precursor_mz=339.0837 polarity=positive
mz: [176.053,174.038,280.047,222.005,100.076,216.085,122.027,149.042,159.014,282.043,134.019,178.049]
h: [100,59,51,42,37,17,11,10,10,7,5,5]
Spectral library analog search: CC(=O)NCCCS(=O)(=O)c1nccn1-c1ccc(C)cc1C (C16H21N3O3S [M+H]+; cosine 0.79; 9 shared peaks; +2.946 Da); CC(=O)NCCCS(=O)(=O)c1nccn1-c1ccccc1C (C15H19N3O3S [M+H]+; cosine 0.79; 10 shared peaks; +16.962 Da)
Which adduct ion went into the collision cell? [M+H]+
Which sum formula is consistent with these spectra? C15H18N2O3S2
Inferred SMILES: CC(=O)NCCCS(=O)(=O)c1nc(-c2ccc(C)cc2)cs1
Instrument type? Bruker timsTOF Pro 2
Energy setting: 40 eV
CCS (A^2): 173.2
